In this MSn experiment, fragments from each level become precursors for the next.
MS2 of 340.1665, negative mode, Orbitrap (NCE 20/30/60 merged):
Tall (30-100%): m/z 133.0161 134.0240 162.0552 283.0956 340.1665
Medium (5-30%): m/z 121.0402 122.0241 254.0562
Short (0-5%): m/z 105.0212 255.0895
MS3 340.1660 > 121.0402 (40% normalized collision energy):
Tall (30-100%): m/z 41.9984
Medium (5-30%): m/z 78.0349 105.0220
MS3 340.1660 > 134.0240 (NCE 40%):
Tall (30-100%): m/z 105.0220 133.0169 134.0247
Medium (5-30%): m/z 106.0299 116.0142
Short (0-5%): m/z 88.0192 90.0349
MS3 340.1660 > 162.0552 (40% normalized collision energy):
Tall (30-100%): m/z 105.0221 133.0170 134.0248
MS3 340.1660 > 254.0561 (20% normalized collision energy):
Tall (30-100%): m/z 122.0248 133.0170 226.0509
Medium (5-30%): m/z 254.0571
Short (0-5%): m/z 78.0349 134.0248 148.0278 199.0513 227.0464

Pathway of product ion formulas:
C19H22N3O3- -(C13H17NO2)-> C6H5N2O-
C19H22N3O3- -(C10H14N2O)-> C9H8NO2-
C19H22N3O3- -(C6H14)-> C13H8N3O3-
{"adduct": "[M-H]-", "formula": "C19H23N3O3", "smiles": "CCCCOc1ccc(C=NNC(=O)c2cccnc2)cc1OCC"}
